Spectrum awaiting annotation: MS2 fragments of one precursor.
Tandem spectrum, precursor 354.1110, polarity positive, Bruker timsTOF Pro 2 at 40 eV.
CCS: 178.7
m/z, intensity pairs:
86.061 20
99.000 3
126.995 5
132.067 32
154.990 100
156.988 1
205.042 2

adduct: [M+H]+
formula: C17H20ClNO5
smiles: O=C(O)C1CN(C(=O)c2cc(Cl)ccc2OC2CCCC2)CCO1
